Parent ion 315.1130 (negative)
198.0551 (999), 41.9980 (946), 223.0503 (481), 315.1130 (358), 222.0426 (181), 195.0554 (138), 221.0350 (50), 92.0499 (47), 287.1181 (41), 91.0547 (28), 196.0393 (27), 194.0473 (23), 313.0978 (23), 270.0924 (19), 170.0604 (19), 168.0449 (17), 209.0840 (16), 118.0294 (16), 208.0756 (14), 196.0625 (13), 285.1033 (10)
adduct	[M-H]-
formula	C20H16N2O2
fragments	287.1181 C19H15N2O-, 223.0503 C13H7N2O2-, 195.0554 C12H7N2O-, 92.0499 C6H6N-, 41.9980 CNO-
smiles	Cc1cccc(C(=O)Nc2ccc(C(=O)c3ccncc3)cc2)c1
instrument	Orbitrap ID-X
collision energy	60% (normalized)
